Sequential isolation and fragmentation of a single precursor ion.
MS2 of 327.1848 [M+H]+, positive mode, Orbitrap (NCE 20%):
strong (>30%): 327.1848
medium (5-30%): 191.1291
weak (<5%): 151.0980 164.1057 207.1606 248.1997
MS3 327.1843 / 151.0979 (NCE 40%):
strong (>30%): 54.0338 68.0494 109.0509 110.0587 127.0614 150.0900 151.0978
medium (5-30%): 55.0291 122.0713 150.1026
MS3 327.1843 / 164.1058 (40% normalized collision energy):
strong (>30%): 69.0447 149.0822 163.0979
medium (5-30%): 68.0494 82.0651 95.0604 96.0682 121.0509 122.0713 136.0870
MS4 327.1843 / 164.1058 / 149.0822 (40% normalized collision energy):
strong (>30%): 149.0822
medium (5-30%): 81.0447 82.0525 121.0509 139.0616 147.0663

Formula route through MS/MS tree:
C15H27N4O2S+, minus C8H16O2S gives C7H11N4+
C15H27N4O2S+, minus C7H15O2S gives C8H12N4+, minus CH3 gives C7H9N4+
formula	C15H26N4O2S
smiles	n1(CC=C)c(CS(C)(=O)=O)nnc1N1CCC(C(C)(C)C)C1
